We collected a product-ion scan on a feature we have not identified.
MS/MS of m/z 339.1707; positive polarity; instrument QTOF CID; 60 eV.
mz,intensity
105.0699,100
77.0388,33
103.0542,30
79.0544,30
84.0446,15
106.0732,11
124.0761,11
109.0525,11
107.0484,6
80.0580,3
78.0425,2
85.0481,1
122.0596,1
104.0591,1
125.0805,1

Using [M+H]+, the arithmetic 339.1707 - 1.0073 gives 338.1634 Da for M.
Entry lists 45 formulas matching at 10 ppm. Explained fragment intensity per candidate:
C20H22N2O3 +1.1 ppm, 98%
C17H23FN2O4 -2.3 ppm, 98%
C14H23N6O2P +4.2 ppm, 98%
Candidate C20H22N2O3 preferred (+1.1 ppm, RDBE 11); candidates such as C17H23FN2O4 achieve the same coverage only with more heteroatom kinds.
Can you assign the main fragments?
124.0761 C7H10NO+, loss of C13H13NO2
107.0484 C7H7O+, loss of C13H16N2O2
105.0699 C8H9+, loss of C12H14N2O3
103.0542 C8H7+, loss of C12H16N2O3
84.0446 C4H6NO+, loss of C16H17NO2
79.0544 C6H7+, loss of C14H16N2O3
77.0388 C6H5+, loss of C14H18N2O3; phenyl
Each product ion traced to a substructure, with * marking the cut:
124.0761 *Nc1ccc(O*)cc1C
105.0699 *C(C)c1ccccc1
103.0542 *C(C)c1ccccc1
84.0446 *C1CCC(=O)N1
Correct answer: Cc1cc(OC(C)c2ccccc2)ccc1NC(=O)C1CCC(=O)N1 with formula C20H22N2O3
